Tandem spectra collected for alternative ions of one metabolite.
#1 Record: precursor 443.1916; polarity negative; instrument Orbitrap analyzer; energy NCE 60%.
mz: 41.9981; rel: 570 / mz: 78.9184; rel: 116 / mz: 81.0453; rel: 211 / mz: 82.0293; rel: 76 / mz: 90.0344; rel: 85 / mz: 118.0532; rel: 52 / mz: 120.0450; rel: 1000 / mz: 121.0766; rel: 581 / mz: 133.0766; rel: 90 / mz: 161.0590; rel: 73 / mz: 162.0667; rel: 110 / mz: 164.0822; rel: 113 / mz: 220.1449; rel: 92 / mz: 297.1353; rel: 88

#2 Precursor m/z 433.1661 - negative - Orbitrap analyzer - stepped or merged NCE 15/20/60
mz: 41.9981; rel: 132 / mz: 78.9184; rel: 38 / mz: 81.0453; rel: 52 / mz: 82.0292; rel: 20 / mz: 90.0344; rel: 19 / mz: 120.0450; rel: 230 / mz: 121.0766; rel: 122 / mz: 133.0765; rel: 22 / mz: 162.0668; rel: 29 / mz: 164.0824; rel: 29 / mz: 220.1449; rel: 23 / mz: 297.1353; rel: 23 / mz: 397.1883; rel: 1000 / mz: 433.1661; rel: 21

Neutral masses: 398.1934 from 443.1916 as [M+HCOO]-, 398.1967 from 433.1661 as [M+Cl]-.
1. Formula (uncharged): C21H26N4O4
2. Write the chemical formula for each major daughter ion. from the [M+HCOO]- precursor, 164.0822 C8H10N3O-; 121.0766 C7H9N2-; 120.0450 C7H6NO-; 81.0453 C4H5N2-; 41.9981 CNO-
3. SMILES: Cn1cc(C2C(CNC(=O)c3cccc(C(=O)O)c3)CC(=O)N2C(C)(C)C)cn1
